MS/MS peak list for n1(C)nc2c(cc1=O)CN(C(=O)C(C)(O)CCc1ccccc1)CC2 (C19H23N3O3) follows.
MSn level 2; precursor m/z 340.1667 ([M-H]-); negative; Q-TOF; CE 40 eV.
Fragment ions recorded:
strong (>30%): 164.083 [C8H10N3O-]
medium (5-30%): 131.051 [C9H7O-] 147.083 [C10H11O-]
weak (<5%): 77.040 [C6H5-] 94.068 131.048 136.087 [C7H10N3-] 149.061 163.077 [C10H11O2-] 190.098 [C10H12N3O-] 206.088
